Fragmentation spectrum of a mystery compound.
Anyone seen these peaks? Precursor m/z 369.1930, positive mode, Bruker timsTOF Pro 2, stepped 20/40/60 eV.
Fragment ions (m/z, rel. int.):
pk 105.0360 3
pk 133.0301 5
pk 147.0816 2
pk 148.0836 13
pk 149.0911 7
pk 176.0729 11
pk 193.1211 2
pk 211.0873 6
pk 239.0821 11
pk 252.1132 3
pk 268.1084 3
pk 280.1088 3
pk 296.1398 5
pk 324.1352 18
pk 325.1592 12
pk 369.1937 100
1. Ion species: [M+H]+
2. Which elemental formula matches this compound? C20H24N4O3
3. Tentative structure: Cc1nc(N2CCOCC2)ccc1NC(=O)c1cccc(C(=O)N(C)C)c1
